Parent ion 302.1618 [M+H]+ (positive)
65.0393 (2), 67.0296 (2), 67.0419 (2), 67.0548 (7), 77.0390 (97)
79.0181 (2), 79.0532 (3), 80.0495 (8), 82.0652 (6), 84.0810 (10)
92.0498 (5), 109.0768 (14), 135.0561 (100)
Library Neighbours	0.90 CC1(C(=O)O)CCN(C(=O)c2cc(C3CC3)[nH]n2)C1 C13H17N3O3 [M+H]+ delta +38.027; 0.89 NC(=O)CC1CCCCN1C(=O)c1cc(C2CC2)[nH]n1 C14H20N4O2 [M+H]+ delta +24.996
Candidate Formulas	C10H22F3N5S (-0.9 ppm), C15H19N5O2 (+2.2 ppm), C15H27NOS2 (+3.7 ppm), C10H25FN3O4P (-7.1 ppm); 22 CHNOPSFCl formulas within 10 ppm
Formula	C15H19N5O2
Groups	amide; pyrazole
Smiles	Cc1nc(C2(NC(=O)c3cc(C4CC4)[nH]n3)CCCC2)no1
Instrument	Bruker timsTOF Pro 2
Collision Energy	60 eV
Ccs	172.3
